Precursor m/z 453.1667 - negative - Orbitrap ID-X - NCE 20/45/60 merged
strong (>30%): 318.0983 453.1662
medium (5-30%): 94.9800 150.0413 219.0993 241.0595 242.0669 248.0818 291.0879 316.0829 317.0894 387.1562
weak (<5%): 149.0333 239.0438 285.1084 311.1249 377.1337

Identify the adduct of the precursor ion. [M-H]-. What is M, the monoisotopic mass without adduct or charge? 454.1753. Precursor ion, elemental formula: C25H21N6O3-. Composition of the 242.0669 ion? C11H8N5O2-. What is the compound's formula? C25H22N6O3. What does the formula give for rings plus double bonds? 18. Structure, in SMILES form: CC#CC(=O)N1CCC(n2c(=O)n(-c3ccc(Oc4ccccc4)cc3)c3c(N)ncnc32)C1. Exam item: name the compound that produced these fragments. Tirabrutinib.
